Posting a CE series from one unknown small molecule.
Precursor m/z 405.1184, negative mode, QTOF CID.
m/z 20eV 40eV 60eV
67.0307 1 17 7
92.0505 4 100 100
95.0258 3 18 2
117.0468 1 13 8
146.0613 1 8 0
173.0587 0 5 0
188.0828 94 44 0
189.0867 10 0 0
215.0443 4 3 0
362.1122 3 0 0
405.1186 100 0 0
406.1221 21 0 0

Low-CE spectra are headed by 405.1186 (C19H16F3N4O3-); high-CE spectra are headed by 92.0505 (C6H6N-).
Question: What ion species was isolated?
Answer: [M-H]-
Question: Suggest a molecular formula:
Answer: C19H17F3N4O3
Question: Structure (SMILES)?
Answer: CC1NC(C(=O)Nc2cccc(OCC(F)(F)F)c2)=NN(c2ccccc2)C1=O
Question: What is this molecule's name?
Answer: 5-methyl-6-oxo-1-phenyl-N-[3-(2,2,2-trifluoroethoxy)phenyl]-1,4,5,6-tetrahydro-1,2,4-triazine-3-carboxamide
